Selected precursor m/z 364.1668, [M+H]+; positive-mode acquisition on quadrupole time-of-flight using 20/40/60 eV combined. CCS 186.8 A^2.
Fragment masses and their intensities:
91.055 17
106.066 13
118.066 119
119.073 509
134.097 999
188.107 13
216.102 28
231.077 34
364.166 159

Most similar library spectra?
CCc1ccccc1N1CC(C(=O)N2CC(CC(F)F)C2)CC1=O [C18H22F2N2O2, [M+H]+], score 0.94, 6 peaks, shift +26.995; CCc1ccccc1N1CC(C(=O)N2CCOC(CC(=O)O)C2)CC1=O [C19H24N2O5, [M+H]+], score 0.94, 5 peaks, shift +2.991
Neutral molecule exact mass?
363.1583
Molecular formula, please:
C21H21N3O3
Q: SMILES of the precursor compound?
CCc1ccccc1N1CC(C(=O)N2CC(=O)Nc3ccccc32)CC1=O
Annotated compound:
4-[1-(2-ethylphenyl)-5-oxopyrrolidine-3-carbonyl]-1,2,3,4-tetrahydroquinoxalin-2-one
